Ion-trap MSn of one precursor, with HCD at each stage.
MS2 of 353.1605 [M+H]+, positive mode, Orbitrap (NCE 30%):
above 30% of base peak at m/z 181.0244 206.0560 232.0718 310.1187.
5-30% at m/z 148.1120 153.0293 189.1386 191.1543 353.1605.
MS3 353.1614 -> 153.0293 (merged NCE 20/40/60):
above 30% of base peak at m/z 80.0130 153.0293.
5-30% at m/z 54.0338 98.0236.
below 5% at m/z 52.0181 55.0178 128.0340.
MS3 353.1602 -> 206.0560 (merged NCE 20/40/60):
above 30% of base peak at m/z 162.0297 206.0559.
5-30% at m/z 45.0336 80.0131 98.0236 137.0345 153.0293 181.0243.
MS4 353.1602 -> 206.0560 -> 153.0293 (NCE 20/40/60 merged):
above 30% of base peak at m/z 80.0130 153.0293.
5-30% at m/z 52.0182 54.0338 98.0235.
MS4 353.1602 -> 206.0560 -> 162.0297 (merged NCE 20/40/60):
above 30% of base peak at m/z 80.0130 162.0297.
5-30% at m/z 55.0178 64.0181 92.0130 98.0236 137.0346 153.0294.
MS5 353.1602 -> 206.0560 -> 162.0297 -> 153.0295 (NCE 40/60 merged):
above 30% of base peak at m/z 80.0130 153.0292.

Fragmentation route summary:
C19H21N4O3+ -(C10H13N)-> C9H8N3O3+ -(C3H3N)-> C6H5N2O3+
C19H21N4O3+ -(C10H13N)-> C9H8N3O3+ -(C2H4O)-> C7H4N3O2+
FORMULA	C19H20N4O3
SMILES	Cc1cccc(N2CCN(C(=O)c3ccc4oc(=O)[nH]c4n3)CC2)c1C
